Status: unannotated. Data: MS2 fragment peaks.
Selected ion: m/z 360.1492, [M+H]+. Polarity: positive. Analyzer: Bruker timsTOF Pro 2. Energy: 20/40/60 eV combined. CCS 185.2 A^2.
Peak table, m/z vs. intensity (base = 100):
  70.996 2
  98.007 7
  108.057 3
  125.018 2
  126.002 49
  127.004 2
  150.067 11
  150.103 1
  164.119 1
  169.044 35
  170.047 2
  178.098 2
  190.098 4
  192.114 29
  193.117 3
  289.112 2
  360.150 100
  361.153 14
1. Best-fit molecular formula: C17H21N5O2S
2. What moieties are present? amide; aniline nitrogen; morpholine; pyrrolidine; thiazole; pyrimidine
3. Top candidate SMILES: Cc1ncsc1C(=O)N1CCOC(c2ccnc(N3CCCC3)n2)C1
4. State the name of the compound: 4-(4-methyl-1,3-thiazole-5-carbonyl)-2-[2-(pyrrolidin-1-yl)pyrimidin-4-yl]morpholine
